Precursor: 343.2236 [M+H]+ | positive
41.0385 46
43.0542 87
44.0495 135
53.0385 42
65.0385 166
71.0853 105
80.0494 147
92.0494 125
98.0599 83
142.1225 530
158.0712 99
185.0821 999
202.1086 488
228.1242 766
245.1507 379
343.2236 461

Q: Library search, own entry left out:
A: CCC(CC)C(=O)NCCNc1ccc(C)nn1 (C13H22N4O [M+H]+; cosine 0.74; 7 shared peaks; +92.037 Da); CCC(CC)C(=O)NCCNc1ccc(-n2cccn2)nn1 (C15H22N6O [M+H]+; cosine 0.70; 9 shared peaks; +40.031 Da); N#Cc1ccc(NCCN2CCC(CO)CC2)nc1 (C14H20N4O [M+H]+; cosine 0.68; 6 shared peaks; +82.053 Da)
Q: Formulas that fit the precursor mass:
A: C18H26N6O (-1.4 ppm), C10H28ClFN10 (-2.3 ppm), C15H32F2N2O2S (+3.1 ppm); 13 CHNOPSFCl formulas within 5 ppm
Q: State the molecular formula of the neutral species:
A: C18H26N6O
Q: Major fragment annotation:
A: 228.1242 C12H14N5+; 185.0821 C10H9N4+; 142.1225 C8H16NO+
Q: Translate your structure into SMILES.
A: CCC(CC)C(=O)NCCNc1ccc(Nc2cccc(C)n2)nn1
Q: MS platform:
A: Orbitrap ID-X, MSn scans merged into one pseudo-MS2
Q: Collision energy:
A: merged NCE 20/40/45/60
